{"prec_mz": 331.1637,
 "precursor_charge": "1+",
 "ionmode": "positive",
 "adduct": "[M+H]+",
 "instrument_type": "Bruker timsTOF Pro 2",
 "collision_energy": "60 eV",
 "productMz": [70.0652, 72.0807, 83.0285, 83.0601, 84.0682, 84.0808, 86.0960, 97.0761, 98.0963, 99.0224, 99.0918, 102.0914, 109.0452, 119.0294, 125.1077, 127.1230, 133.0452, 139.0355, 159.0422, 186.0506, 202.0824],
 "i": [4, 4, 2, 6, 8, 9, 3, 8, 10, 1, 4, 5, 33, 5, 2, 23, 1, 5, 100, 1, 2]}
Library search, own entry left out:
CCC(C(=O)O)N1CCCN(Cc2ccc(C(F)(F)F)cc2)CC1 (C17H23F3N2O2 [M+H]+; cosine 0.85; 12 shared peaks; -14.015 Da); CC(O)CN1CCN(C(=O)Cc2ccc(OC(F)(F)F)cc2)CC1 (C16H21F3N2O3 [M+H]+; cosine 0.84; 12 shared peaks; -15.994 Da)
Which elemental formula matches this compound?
C16H21F3N2O2
Top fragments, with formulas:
159.0422 C8H6F3+, 127.1230 C7H15N2+, 109.0452 C7H6F+, 98.0963 C6H12N+, 84.0808 C5H10N+
2D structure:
C(F)(F)(F)c1cccc(CN2CCN(C(CC)C(=O)O)CC2)c1
